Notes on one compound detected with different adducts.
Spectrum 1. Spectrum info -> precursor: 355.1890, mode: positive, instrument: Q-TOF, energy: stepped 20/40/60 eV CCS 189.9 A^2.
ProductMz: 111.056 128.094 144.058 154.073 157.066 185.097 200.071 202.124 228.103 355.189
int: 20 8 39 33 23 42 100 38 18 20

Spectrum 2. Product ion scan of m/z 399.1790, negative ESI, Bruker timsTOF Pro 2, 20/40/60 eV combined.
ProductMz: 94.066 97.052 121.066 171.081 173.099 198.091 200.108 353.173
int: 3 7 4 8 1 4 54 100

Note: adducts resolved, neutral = 354.1817 from 355.1890 as [M+H]+, 354.1808 from 399.1790 as [M+HCOO]-.
{"formula": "C18H22N6O2", "fragments": "from the [M+HCOO]- precursor, 353.173 C18H21N6O2-, 200.108 C13H14NO-, 171.081 C12H11O-, 121.066 C8H9O-, 97.052 C3H5N4-", "smiles": "Cn1nnnc1CCNC(=O)N1CCC2(C=Cc3ccccc3O2)CC1", "name": "N-[2-(1-methyl-1H-1,2,3,4-tetrazol-5-yl)ethyl]spiro[chromene-2,4'-piperidine]-1'-carboxamide"}
